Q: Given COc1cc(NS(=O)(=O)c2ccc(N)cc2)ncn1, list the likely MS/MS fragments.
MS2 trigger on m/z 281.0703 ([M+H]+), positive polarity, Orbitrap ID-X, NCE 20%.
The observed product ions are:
92.049 <8> <C6H6N+>
108.044 <13>
126.066 <23> <C5H8N3O+>
156.011 <87> <C6H6NO2S+>
188.012 <8> <C5H6N3O3S+>
215.092 <23>
281.070 <100> <C11H13N4O3S+>
